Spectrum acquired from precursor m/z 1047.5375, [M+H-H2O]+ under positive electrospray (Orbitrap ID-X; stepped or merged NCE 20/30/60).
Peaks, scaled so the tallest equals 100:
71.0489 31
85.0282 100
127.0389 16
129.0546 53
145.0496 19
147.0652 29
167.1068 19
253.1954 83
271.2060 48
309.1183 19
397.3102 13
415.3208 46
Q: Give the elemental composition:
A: C51H84O23
Q: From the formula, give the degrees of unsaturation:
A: 10
Q: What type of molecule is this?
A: Steroids and steroid derivatives / Steroidal glycosides
Q: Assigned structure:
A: CC(CCC1(O)OC2CC3C4CC=C5CC(OC6OC(CO)C(OC7OC(CO)C(O)C(O)C7O)C(O)C6OC6OC(C)C(O)C(O)C6O)CCC5(C)C4CCC3(C)C2C1C)COC1OC(CO)C(O)C(O)C1O
Q: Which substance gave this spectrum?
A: Protodeltonin
